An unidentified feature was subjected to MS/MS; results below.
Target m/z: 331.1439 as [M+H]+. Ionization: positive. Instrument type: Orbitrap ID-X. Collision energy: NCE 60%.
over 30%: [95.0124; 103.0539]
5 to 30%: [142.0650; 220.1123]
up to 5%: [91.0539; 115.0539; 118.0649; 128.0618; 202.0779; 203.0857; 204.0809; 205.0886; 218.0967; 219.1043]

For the [M+H]+ case the neutral comes to 331.1439 - 1.0073 = 330.1366 Da.
A 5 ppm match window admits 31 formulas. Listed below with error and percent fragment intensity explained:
C11H16F2N8O2 +0.6 ppm, 99%
C21H18N2O2 -0.6 ppm, 100%
C12H20FN6O2P -1.0 ppm, 100%
C13H22N4O4S +1.4 ppm, 96%
C16H19ClN6 +2.0 ppm, 95%
Parsimony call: C21H18N2O2 (-0.6 ppm, RDBE 14) beats C12H20FN6O2P, which covers the fragments equally but needs more heteroatom kinds.
Fragment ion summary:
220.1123 C16H14N+, loss of C5H5NO2
205.0886 C15H11N+, loss of C6H8NO2
204.0809 C15H10N+, loss of C6H9NO2
142.0650 C10H8N+, loss of C11H11NO2
115.0539 C9H7+, loss of C12H12N2O2
103.0539 C8H7+, loss of C13H12N2O2
95.0124 C5H3O2+, loss of C16H16N2
The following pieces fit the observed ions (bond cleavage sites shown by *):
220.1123 *CC(c1ccccc1)c1c[nH]c2ccccc12
205.0886 *C(c1ccccc1)c1c[nH]c2ccccc12
204.0809 *C(c1ccccc1)c1c[nH]c2ccccc12
142.0650 *CC(*)c1c[nH]c2ccccc12
The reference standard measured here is N-[2-(1H-indol-3-yl)-2-phenylethyl]furan-2-carboxamide, C21H18N2O2, O=C(NCC(c1ccccc1)c1c[nH]c2ccccc12)c1ccco1.
